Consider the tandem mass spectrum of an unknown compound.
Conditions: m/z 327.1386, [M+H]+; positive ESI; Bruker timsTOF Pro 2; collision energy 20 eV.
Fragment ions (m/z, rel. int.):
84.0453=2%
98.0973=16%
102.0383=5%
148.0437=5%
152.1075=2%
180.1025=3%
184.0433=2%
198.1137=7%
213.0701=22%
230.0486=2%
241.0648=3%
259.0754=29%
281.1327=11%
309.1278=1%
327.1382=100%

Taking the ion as [M+H]+, the neutral mass is 327.1386 - 1.0073 = 326.1313 Da.
53 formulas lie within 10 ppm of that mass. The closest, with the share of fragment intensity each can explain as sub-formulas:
C15H22N2O4S +4.0 ppm, 100%
C10H23ClN6O2S +6.6 ppm, 100%
C9H23N6O3PS +7.1 ppm, 100%
C12H20F2N2O6 +7.3 ppm, 89%
Tie-break: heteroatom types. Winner C15H22N2O4S (+4.0 ppm, RDBE 6); runner-up C10H23ClN6O2S needs more element kinds.
Going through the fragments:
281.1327 C14H21N2O2S+, loss of formic acid (or H2O + CO) (CH2O2)
259.0754 C10H15N2O4S+, loss of C5H8
213.0701 C9H13N2O2S+, loss of C6H10O2
148.0437 C5H10NO2S+, loss of C10H13NO2
98.0973 C6H12N+, loss of C9H11NO4S
Each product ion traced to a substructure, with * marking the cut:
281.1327 *C1(NC(=O)C2CC(=O)N(C3CCCC3)C2)CCSC1
259.0754 *N1CC(C(=O)NC2(C(=O)O)CCSC2)CC1=O
213.0701 *N1CC(C(=O)NC2(*)CCSC2)CC1=O
148.0437 *NC1(C(=O)O)CCSC1
Identified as O=C(NC1(C(=O)O)CCSC1)C1CC(=O)N(C2CCCC2)C1 (molecular formula C15H22N2O4S).
